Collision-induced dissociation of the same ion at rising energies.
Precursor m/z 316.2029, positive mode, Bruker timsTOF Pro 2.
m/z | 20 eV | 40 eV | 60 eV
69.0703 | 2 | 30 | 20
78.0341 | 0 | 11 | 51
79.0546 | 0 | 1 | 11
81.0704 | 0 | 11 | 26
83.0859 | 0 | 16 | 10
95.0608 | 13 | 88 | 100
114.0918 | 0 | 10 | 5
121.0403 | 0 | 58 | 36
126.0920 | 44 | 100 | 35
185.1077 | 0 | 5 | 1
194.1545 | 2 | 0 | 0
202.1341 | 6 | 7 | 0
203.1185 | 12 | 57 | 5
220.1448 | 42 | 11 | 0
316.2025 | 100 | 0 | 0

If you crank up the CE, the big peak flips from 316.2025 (C18H26N3O2+) to 95.0608 (C5H7N2+).
1. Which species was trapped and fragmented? [M+H]+
2. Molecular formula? C18H25N3O2
3. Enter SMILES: O=C(Nc1cccnc1)C1CCC(NC(=O)C2CCCC2)CC1
